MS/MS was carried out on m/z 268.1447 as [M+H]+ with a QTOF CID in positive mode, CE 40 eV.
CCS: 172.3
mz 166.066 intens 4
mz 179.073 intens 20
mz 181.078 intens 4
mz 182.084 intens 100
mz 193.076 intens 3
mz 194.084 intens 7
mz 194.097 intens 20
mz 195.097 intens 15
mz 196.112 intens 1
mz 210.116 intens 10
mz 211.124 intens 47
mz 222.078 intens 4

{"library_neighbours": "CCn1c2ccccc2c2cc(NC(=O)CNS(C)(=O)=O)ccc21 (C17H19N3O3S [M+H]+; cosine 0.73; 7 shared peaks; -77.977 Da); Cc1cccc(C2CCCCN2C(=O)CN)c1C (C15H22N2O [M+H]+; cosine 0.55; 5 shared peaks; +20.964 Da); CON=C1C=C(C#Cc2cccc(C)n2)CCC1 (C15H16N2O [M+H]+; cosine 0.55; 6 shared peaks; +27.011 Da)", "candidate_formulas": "C16H17N3O (+1.0 ppm), C13H18FN3O2 (-3.3 ppm), C10H19F2N3O3 (-7.6 ppm); 12 CHNOPSFCl formulas within 10 ppm", "formula": "C16H17N3O", "precursor_ion": "C16H18N3O+", "smiles": "C(N)C(=O)Nc1ccc2c(c1)c1ccccc1n2CC", "name": "2-amino-N-(9-ethyl-9H-carbazol-3-yl)acetamide"}
